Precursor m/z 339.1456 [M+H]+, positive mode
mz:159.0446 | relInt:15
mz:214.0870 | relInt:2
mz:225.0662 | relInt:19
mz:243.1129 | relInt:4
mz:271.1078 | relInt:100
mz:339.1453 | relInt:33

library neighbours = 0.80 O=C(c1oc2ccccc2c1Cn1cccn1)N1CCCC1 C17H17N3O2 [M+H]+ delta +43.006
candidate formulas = C18H18N4O3 (+1.3 ppm), C17H22O7 (+5.2 ppm), C12H23ClN4O5 (+7.8 ppm), C15H28Cl2N2S (+9.8 ppm); 56 CHNOPSFCl formulas within 10 ppm
formula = C18H18N4O3
fragments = 271.1078 C15H15N2O3+; 243.1129 C14H15N2O2+; 225.0662 C13H9N2O2+; 159.0446 C10H7O2+
smiles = CC1CN(C(=O)c2oc3ccccc3c2Cn2cccn2)CC(=O)N1
instrument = Bruker timsTOF Pro 2
collision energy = 20 eV
ccs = 181.4
